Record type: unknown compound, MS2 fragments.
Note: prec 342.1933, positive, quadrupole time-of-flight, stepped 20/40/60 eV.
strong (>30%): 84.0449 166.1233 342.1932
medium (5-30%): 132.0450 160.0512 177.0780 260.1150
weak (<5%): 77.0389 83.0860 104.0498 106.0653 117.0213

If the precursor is [M+H]+, then M = 342.1933 - 1.0073 = 341.1860 Da.
Formula: C18H23N5O2, +2.5 ppm, RDBE 10 (one of 32 candidates at 10 ppm).
Working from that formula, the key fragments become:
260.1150 C12H14N5O2+, loss of C6H10
177.0780 C8H9N4O+, loss of C10H15NO
166.1233 C10H16NO+, loss of C8H8N4O
160.0512 C8H6N3O+, loss of C10H18N2O
104.0498 C7H6N+, loss of C11H18N4O2
84.0449 C4H6NO+, loss of C14H18N4O
Solution: N-(1-cyclohexyl-5-oxopyrrolidin-3-yl)-1-methyl-1H-1,2,3-benzotriazole-5-carboxamide (C18H23N5O2), SMILES Cn1nnc2cc(C(=O)NC3CC(=O)N(C4CCCCC4)C3)ccc21.
